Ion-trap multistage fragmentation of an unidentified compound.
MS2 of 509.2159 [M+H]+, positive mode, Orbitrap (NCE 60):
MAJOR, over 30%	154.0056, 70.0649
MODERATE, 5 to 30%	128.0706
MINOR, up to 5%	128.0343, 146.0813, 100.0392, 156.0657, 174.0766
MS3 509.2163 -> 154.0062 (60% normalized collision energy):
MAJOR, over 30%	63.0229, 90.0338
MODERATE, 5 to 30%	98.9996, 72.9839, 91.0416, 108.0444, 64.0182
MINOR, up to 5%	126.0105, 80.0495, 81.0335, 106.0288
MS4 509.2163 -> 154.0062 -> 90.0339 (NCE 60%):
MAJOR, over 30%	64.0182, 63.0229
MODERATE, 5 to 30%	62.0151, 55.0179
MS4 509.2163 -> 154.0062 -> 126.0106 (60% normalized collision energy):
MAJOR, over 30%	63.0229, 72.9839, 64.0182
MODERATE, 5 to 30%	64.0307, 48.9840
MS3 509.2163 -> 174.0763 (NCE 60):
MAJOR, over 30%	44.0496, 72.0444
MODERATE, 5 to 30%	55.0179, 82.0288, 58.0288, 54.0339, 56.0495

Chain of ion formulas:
C24H34ClN4O6+ -(C17H29N3O5)-> C7H5ClNO+ -(CHClO)-> C6H4N+
C24H34ClN4O6+ -(C17H29N3O5)-> C7H5ClNO+ -(CO)-> C6H5ClN+
C24H34ClN4O6+ -(C17H22ClN3O2)-> C7H12NO4+
Question: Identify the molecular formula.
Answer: C24H33ClN4O6
Question: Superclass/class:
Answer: Carboxylic acids and derivatives / Amino acids, peptides, and analogues
Question: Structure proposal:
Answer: CCOC1OC(=O)CC1NC(=O)C1CCCN1C(=O)C(NC(=O)c1ccc(N)c(Cl)c1)C(C)(C)C
Question: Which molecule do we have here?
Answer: Belnacasan
